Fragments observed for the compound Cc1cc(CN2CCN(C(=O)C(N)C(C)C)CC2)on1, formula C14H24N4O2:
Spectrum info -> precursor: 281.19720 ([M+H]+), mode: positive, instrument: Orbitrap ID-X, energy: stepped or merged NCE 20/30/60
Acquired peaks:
Strong	72.08045 [C4H10N+] / 182.12867 [C9H16N3O+]
Medium	55.05403 [C4H7+] / 85.07571 [C4H9N2+] / 96.04409 [C5H6NO+] / 99.09136 [C5H11N2+] / 281.19745 [C14H25N4O2+]
Weak	56.04927 [C3H6N+]
